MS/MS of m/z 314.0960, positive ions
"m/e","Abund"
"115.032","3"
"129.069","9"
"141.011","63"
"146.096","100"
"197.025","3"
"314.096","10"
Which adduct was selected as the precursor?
[M+H]+
Candidate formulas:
C16H15N3O2S (+0.7 ppm), C12H18ClF2NO4 (-1.7 ppm), C7H15F4N3O6 (-3.1 ppm), C14H20NO3PS (-4.6 ppm); 25 CHNOPSFCl formulas within 5 ppm
Best-fit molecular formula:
C16H15N3O2S
Give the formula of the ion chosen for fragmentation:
C16H16N3O2S+
Interpreted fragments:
197.025 C7H7N3O2S+, 146.096 C10H12N+, 141.011 C5H5N2OS+, 129.069 C10H9+
Resolved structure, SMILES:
Cc1cc(N2C(=O)C3CCC(c4ccccc4)N3C2=O)sn1
Instrument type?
Orbitrap ID-X
Which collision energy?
NCE 30%
